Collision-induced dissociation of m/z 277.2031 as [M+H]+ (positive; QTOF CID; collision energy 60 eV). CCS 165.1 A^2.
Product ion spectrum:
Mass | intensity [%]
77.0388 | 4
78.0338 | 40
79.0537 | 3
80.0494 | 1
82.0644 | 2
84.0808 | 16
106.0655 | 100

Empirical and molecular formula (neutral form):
C15H24N4O
Compound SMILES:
CC(NC(=O)N1CCCC(N(C)C)C1)c1ccccn1
Annotated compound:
3-(dimethylamino)-N-[1-(pyridin-2-yl)ethyl]piperidine-1-carboxamide
